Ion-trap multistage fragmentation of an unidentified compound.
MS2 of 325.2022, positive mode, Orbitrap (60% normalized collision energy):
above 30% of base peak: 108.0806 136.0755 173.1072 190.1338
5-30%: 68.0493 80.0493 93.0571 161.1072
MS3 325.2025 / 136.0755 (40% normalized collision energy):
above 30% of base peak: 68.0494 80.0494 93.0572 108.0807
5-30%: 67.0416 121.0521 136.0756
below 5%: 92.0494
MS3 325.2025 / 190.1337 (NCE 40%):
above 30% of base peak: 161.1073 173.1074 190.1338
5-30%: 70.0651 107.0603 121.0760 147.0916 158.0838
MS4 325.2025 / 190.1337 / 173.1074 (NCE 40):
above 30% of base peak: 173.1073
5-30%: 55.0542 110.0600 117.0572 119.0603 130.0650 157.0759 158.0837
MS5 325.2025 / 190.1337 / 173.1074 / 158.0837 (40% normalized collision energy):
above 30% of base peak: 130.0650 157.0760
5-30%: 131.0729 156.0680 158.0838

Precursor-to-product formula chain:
C19H25N4O+, minus C11H15N3 gives C8H10NO+
C19H25N4O+, minus C8H9NO gives C11H16N3+, minus H3N gives C11H13N2+, minus CH3 gives C10H10N2+
1. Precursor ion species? [M+H]+
2. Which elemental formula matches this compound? C19H24N4O
3. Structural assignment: CC(C)c1[nH]ccc1C(=O)N1Cc2ncccc2N2CCCC2C1
